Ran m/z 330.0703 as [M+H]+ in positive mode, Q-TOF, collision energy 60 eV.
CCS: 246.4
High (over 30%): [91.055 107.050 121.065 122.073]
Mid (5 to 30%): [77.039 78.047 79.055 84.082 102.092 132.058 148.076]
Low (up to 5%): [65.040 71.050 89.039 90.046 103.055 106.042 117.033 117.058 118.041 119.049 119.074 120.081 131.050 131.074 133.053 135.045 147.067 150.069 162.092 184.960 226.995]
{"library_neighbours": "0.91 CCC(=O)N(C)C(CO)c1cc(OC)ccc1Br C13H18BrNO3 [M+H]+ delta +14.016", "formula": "C14H20BrNO3", "groups": "amide, alcohol, methoxy, benzene ring, aryl bromide", "smiles": "C(CO)(c1cc(OC)ccc1Br)N(C)C(=O)CCC"}
